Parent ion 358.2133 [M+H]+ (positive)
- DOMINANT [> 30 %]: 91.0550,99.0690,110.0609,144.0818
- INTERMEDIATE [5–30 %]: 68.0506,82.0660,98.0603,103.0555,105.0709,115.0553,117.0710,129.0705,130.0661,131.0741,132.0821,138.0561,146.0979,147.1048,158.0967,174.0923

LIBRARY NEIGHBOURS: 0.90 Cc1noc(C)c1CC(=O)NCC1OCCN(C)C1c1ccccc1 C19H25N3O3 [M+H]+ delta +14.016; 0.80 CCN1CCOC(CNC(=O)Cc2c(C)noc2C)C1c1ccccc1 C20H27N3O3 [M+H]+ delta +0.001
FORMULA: C20H27N3O3
FRAGMENTS: 144.0818 C10H10N+, 115.0553 C9H7+, 110.0609 C6H8NO+, 99.0690 C5H9NO+, 91.0550 C7H7+
DIAGNOSTIC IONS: 91.0550 = benzyl/tropylium
SMILES: Cc1noc(C)c1CC(=O)N(C)CC1OCCN(C)C1c1ccccc1
INSTRUMENT: Bruker timsTOF Pro 2
COLLISION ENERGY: 60 eV
CCS: 178.7
